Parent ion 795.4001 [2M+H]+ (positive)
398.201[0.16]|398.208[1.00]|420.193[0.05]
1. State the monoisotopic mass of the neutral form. 397.1977
2. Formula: C20H26F3N3O2
3. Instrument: Bruker timsTOF Pro 2
4. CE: 20 eV
